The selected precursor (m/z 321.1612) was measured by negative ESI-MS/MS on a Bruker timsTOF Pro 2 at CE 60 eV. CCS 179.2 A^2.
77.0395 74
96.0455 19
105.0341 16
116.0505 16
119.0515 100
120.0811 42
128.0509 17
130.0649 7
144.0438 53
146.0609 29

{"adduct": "[M-H]-", "candidate_formulas": "C20H22N2O2 (+1.1 ppm), C14H24F2N2O4 (-6.0 ppm), C14H27ClN2O4 (+7.9 ppm), C17H26N2O2S (-9.4 ppm); 28 CHNOPSFCl formulas within 10 ppm", "formula": "C20H22N2O2", "fragments": "146.0609 C9H8NO-, 144.0438 C9H6NO-, 120.0811 C8H10N-, 119.0515 C8H7O-, 77.0395 C6H5-", "smiles": "CCc1ccccc1NC(=O)C1CCCN1C(=O)c1ccccc1", "name": "1-benzoyl-N-(2-ethylphenyl)pyrrolidine-2-carboxamide"}
